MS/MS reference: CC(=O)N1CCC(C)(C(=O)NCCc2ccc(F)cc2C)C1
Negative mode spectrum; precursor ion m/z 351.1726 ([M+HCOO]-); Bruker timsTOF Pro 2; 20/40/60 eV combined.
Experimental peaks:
305.167 100
263.157 45
123.062 26
127.089 8
220.114 6
Collision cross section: 185.0
